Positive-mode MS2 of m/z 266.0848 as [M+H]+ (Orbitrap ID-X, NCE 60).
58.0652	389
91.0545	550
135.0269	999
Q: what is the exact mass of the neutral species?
265.0773
Formula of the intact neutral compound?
C13H15NO3S
Which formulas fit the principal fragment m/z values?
135.0269 C8H7S+, 91.0545 C7H7+, 58.0652 C3H8N+
2D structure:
CC(C)(NC(=O)C1CSc2ccccc21)C(=O)O
